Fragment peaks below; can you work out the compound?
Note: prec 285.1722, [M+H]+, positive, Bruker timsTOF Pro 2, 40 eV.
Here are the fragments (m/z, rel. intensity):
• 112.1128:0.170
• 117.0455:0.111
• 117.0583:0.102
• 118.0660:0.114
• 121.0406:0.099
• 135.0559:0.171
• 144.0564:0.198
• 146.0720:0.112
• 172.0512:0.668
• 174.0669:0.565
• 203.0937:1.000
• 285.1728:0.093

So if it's [M+H]+, the molecule itself is 285.1722 - 1.0073 = 284.1649 Da.
Mass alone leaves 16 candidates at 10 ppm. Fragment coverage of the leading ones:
C8H22ClFN8 +3.3 ppm, 81%
C16H20N4O +4.3 ppm, 100%
C8H24N6O3S +6.6 ppm, 73%
C11H20F4N4 +8.8 ppm, 76%
C9H17FN10 +9.7 ppm, 49%
The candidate C16H20N4O wins on explained fragment intensity; error +4.3 ppm, RDBE 9.
My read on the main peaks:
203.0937 C10H11N4O+, loss of C6H10
174.0669 C9H8N3O+, loss of C7H13N
172.0512 C9H6N3O+, loss of C7H15N
146.0720 C8H8N3+, loss of C8H13NO
144.0564 C8H6N3+, loss of C8H15NO
135.0559 C7H7N2O+, loss of C9H14N2
117.0455 C7H5N2+, loss of C9H16N2O
112.1128 C7H14N+, loss of C9H7N3O
Which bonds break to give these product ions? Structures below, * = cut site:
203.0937 *N(C)C(=O)c1ccc(-n2cccn2)nc1
174.0669 *C(=O)c1ccc(-n2cccn2)nc1
172.0512 *C(=O)c1ccc(-n2cccn2)nc1
146.0720 *c1ccc(-n2cccn2)nc1
The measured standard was N-cyclohexyl-N-methyl-6-(1H-pyrazol-1-yl)pyridine-3-carboxamide (C16H20N4O), SMILES C1CCCC(N(C)C(=O)c2ccc(-n3cccn3)nc2)C1.
